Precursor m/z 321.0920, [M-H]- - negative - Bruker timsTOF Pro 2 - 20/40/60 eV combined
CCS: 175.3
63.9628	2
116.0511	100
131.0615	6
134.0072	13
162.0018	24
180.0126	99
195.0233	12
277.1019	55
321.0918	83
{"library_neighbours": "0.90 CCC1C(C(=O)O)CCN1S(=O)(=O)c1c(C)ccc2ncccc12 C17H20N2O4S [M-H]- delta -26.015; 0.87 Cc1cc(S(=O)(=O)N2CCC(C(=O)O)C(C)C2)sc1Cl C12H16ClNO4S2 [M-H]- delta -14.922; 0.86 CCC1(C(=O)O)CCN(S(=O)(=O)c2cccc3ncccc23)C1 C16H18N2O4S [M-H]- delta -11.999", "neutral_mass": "322.0987", "candidate_formulas": "C15H18N2O4S (+1.7 ppm), C10H16ClF5N4 (+2.8 ppm), C16H19FN2S2 (+5.9 ppm); 68 CHNOPSFCl formulas within 10 ppm", "formula": "C15H18N2O4S", "fragments": "277.1019 C14H17N2O2S-, 180.0126 C8H6NO2S-, 116.0511 C8H6N-", "neutral_losses": "CO2 (carbon dioxide) to 277.1019", "smiles": "Cc1ccc(C#N)cc1S(=O)(=O)N1CCC(C(=O)O)C(C)C1", "name": "1-(5-cyano-2-methylbenzenesulfonyl)-3-methylpiperidine-4-carboxylic acid"}
